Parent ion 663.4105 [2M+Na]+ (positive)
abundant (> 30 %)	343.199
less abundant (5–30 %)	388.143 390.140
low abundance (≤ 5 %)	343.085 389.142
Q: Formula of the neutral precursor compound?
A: C18H28N2O3
Q: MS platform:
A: Bruker timsTOF Pro 2
Q: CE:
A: 20 eV
Q: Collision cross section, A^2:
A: 252.5
